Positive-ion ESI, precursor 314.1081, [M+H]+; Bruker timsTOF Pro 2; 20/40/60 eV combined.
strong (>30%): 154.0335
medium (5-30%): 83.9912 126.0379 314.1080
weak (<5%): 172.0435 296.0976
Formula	C15H15N5OS
Fragments	154.0335 C7H8NOS+; 126.0379 C6H8NS+; 83.9912 C3H2NS+
Rdbe	11
Smiles	CC(C)c1nc(C(=O)Nc2cccc(-c3nnc[nH]3)c2)cs1
